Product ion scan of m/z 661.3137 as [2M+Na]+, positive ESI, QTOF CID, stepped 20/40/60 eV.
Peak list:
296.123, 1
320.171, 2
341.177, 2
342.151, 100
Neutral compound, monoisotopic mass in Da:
319.1620
Proposed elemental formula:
C13H20F3N5O
Fragment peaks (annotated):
342.151 C13H20F3N5NaO+
